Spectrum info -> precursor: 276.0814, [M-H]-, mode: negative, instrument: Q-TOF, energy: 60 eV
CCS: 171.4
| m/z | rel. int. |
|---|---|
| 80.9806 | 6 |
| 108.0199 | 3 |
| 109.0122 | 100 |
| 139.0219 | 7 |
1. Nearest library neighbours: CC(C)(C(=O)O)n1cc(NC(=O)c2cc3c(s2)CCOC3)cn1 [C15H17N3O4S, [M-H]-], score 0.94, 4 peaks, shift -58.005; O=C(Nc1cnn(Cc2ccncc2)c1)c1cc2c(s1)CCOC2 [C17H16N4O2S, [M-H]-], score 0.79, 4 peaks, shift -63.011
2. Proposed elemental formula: C13H15N3O2S
3. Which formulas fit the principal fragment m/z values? 139.0219 C7H7OS-, 109.0122 C6H5S-, 80.9806 C4HS-
4. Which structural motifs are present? amide; thiophene; pyrazole
5. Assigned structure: CCn1cc(NC(=O)c2cc3c(s2)CCOC3)cn1
